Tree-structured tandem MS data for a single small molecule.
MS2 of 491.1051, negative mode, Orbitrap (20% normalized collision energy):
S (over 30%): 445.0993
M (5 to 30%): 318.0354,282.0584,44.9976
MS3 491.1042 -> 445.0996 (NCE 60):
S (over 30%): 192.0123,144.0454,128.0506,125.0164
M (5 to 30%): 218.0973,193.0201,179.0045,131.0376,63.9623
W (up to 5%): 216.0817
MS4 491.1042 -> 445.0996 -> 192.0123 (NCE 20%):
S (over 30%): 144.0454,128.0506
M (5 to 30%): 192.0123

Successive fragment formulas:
C23H24ClN2O6S- -(CH2O2)-> C22H22ClN2O4S- -(C13H16ClNO2)-> C9H6NO2S-
Question: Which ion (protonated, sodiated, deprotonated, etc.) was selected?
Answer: [M+HCOO]-
Question: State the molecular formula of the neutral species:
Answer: C22H23ClN2O4S
Question: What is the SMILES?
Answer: O=C(Cn1cc(S(=O)(=O)Cc2ccccc2Cl)c2ccccc21)NCC1CCCO1
